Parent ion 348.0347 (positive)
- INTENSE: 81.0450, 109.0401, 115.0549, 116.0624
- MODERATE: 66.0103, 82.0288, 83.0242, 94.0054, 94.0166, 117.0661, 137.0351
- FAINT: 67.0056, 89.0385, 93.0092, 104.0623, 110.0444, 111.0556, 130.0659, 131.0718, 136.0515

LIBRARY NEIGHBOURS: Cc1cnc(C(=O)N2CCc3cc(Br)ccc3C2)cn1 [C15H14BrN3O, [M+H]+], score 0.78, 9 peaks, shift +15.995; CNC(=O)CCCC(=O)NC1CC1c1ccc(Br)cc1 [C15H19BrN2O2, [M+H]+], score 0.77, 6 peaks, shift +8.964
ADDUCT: [M+H]+
FORMULA: C15H14BrN3O2
FRAGMENTS: 137.0351 C6H5N2O2+; 136.0515 C6H6N3O+; 116.0624 C9H8+; 115.0549 C9H7+; 109.0401 C5H5N2O+; 94.0166 C4H2N2O+; 82.0288 C4H4NO+; 81.0450 C4H5N2+
SMILES: COc1ccc(C(=O)NC2(c3cccc(Br)c3)CC2)nn1
INSTRUMENT: Bruker timsTOF Pro 2
COLLISION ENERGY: 60 eV
CCS: 176.8
